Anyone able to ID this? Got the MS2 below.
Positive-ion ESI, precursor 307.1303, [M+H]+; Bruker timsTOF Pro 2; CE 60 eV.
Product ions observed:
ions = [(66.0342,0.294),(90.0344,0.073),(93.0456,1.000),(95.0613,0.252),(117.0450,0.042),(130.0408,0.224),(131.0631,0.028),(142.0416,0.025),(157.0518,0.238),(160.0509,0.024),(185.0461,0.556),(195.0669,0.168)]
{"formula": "C16H14N6O", "rdbe": "13", "groups": "amide; nitrile; benzene ring; imidazole", "smiles": "CCn1c(NC(=O)c2cnc(C)cn2)nc2cc(C#N)ccc21", "name": "N-(5-cyano-1-ethyl-1H-1,3-benzodiazol-2-yl)-5-methylpyrazine-2-carboxamide"}
